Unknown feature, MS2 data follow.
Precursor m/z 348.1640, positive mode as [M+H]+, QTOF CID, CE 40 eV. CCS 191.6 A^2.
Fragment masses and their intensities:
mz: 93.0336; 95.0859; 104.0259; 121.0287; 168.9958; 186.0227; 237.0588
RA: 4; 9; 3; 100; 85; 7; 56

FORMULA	C19H25NO3S
SMILES	c1cc(C(=O)NCC2(C3CC3)CC2)ccc1S(=O)(=O)C1CCCC1
